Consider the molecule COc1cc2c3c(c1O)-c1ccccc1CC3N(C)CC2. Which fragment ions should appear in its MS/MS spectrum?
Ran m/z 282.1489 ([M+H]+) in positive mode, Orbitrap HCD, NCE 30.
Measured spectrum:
-----
191.086  5 = C15H11+
219.081  32 = C16H11O+
236.083  4 = C16H12O2+
251.107  100 = C17H15O2+
282.149  2 = C18H20NO2+
-----
